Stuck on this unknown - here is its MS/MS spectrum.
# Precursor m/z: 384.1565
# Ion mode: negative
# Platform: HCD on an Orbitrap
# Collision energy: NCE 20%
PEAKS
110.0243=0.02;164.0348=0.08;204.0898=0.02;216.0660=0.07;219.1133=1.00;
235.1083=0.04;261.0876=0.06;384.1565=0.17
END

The [M-H]- assignment implies a neutral mass of 384.1565 + 1.0073 = 385.1638 Da.
Searched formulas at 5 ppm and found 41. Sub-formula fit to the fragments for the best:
C20H23N3O5 0.0 ppm, 100%
C13H23N9O3S -1.8 ppm, 100%
C15H24ClN7O3 +2.2 ppm, 100%
Equal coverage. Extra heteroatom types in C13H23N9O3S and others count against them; C20H23N3O5 stands (0.0 ppm, RDBE 11).
Main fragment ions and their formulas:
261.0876 C13H13N2O4-, loss of C7H9NO
235.1083 C12H15N2O3-, loss of C8H7NO2
219.1133 C12H15N2O2-, loss of C8H7NO3
216.0660 C12H10NO3-, loss of C8H12N2O2
164.0348 C8H6NO3-, loss of C12H16N2O2
Annotation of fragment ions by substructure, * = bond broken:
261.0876 *C(=O)C1CCCN1C(=O)C(C)NC(=O)c1ccco1
235.1083 *C1CCCN1C(=O)C(C)NC(=O)c1ccco1
219.1133 *N1CCCC1C(=O)Nc1ccc(OC)cc1
164.0348 *C(=O)C(C)NC(=O)c1ccco1
Note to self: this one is COc1ccc(NC(=O)C2CCCN2C(=O)C(C)NC(=O)c2ccco2)cc1, C20H23N3O5.
